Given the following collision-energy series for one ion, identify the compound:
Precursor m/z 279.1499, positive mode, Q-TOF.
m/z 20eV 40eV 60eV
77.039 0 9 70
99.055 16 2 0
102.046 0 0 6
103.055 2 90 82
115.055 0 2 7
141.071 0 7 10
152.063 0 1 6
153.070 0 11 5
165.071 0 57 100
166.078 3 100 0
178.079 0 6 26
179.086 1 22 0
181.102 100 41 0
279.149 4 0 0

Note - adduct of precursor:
[M+H]+
Determine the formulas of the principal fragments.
181.102 C14H13+, 179.086 C14H11+, 178.079 C14H10+, 103.055 C8H7+, 99.055 C4H7N2O+, 77.039 C6H5+
What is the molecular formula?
C18H18N2O
Give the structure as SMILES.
c1cccc(C(Cc2ccccc2)NC(=O)NCC#C)c1
